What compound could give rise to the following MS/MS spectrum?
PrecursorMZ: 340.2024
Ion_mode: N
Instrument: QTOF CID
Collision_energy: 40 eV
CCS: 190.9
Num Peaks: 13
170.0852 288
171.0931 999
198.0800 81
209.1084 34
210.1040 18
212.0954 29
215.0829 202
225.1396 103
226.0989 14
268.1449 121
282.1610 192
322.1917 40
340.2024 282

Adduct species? [M-H]-
Chemical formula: C20H27N3O2
Deduced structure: CC1(C)CN(C(=O)c2nc(-c3cccc(C)c3)[nH]c2C)CC(C)(C)O1
